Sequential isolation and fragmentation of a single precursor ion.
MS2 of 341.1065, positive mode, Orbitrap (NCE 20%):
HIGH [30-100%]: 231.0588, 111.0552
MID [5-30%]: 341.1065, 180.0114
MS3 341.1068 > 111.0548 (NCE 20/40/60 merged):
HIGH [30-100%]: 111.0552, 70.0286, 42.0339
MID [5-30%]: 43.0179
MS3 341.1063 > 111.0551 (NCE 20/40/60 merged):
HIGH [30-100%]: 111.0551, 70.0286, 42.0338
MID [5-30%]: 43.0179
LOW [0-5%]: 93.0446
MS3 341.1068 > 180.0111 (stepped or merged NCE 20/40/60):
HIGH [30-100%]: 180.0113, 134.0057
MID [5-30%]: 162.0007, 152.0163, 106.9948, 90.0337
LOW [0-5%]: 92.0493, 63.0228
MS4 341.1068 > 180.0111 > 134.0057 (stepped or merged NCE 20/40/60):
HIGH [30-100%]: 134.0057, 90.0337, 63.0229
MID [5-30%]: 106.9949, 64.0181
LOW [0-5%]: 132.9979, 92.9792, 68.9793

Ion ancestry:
C17H17N4O2S+ -(C12H10N2OS)-> C5H7N2O+
C17H17N4O2S+ -(C12H10N2OS)-> C5H7N2O+
ADDUCT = [M+H]+
FORMULA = C17H16N4O2S
SMILES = Cc1nccc(OC2CCN(C(=O)c3nc4ccccc4s3)C2)n1
